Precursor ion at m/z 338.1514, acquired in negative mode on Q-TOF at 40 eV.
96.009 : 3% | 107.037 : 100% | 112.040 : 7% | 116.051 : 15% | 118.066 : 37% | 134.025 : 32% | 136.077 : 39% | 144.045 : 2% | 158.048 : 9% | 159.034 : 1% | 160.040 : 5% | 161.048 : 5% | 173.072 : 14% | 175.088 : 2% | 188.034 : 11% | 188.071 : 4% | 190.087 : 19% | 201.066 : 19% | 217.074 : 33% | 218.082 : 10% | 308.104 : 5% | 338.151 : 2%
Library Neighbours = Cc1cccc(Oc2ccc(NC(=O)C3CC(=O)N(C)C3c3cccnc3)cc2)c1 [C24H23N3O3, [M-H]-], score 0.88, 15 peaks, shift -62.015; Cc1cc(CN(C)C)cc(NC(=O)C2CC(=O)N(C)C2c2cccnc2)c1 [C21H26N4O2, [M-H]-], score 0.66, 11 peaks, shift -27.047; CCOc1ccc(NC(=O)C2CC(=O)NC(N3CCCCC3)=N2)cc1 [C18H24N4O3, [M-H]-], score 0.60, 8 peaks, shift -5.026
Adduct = [M-H]-
Formula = C19H21N3O3
Fragments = 136.077 C8H10NO-; 118.066 C8H8N-; 107.037 C6H5NO-
Smiles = CCOc1cccc(NC(=O)C2CC(=O)N(C)C2c2cccnc2)c1
Name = N-(3-ethoxyphenyl)-1-methyl-5-oxo-2-(pyridin-3-yl)pyrrolidine-3-carboxamide
